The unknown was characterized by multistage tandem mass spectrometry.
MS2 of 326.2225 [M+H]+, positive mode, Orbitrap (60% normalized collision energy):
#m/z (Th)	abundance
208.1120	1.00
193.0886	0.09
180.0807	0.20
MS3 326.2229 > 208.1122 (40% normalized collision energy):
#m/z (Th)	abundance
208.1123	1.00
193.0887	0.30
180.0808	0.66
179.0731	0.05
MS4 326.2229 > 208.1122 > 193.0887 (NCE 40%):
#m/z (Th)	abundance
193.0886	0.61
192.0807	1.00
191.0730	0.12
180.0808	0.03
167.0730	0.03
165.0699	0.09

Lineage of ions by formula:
C20H28N3O+ -(C5H14N2O)-> C15H14N+ -(CH3)-> C14H11N+
What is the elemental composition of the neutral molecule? C20H27N3O
Inferred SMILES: CCn1c2ccccc2c2cc(CNCCNCC(C)O)ccc21
